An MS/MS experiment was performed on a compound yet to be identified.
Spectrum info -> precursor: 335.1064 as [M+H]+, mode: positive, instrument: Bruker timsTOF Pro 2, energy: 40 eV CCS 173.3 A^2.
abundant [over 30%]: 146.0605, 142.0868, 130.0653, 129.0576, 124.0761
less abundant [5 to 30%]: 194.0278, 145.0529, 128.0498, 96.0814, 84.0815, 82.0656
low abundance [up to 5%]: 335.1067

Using [M+H]+, the arithmetic 335.1064 - 1.0073 gives 334.0991 Da for M.
Of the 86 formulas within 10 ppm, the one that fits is C16H18N2O4S (+1.2 ppm, RDBE 9).
Fragment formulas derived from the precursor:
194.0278 C9H8NO2S+, loss of C7H11NO2
142.0868 C7H12NO2+, loss of C9H7NO2S
130.0653 C9H8N+, loss of C7H11NO4S
129.0576 C9H7N+, loss of C7H12NO4S
128.0498 C9H6N+, loss of C7H13NO4S
124.0761 C7H10NO+, loss of C9H9NO3S
96.0814 C6H10N+, loss of C10H9NO4S
84.0815 C5H10N+, loss of C11H9NO4S; tetrahydropyridinium (piperidine type)
82.0656 C5H8N+, loss of C11H11NO4S
Cleavage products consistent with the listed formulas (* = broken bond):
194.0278 *S(=O)(=O)c1cccc2cnccc12
142.0868 *N1CCCCC1CC(=O)O
130.0653 *c1cccc2cnccc12
129.0576 *c1cccc2cnccc12
Structure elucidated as O=C(O)CC1CCCCN1S(=O)(=O)c1cccc2cnccc12; its formula is C16H18N2O4S.
